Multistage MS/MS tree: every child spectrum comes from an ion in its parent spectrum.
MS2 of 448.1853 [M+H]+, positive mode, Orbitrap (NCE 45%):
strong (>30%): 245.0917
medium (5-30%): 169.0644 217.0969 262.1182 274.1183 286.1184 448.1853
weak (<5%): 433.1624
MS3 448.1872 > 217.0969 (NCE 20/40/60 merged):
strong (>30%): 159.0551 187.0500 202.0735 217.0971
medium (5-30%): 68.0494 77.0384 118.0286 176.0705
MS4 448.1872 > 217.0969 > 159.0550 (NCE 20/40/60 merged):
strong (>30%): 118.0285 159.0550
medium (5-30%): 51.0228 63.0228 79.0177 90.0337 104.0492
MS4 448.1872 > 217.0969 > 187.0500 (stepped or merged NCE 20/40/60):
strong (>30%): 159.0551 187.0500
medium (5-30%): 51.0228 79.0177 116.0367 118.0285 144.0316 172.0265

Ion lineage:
C25H26N3O5+ -(C13H13NO3)-> C12H13N2O2+ -(C3H6O)-> C9H7N2O+
C25H26N3O5+ -(C13H13NO3)-> C12H13N2O2+ -(C2H6)-> C10H7N2O2+
formula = C25H25N3O5
smiles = COc1ccc(OC)c(-c2cc(C(=O)N3CCC4(CC3)OC(=O)c3ccccc34)n(C)n2)c1
